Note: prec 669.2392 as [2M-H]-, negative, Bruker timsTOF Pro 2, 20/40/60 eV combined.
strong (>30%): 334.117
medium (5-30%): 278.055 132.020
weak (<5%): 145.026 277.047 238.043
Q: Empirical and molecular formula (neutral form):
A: C17H16F3N3O
Q: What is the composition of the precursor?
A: C34H31F6N6O2-
Q: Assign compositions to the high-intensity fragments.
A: 334.117 C17H15F3N3O-, 278.055 C13H7F3N3O-
Q: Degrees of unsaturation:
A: 10
Q: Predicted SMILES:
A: CC(C)(C)n1cc(C#N)cc1NC(=O)c1ccccc1C(F)(F)F
